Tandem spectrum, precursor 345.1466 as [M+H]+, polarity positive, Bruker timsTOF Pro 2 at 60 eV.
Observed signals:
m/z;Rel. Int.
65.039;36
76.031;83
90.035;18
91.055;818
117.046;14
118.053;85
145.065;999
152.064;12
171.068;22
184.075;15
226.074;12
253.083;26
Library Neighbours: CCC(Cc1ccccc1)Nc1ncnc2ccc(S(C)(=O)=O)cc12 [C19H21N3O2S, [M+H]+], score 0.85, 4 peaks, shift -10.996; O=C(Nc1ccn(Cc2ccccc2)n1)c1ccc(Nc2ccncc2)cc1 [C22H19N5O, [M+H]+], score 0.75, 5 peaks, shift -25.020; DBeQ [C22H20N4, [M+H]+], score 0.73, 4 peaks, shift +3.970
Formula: C19H16N6O
Fragments: 91.055 C7H7+, 76.031 C6H4+
Smiles: O=C(Nc1ccn(Cc2ccccc2)n1)c1ccc(-n2cnnc2)cc1
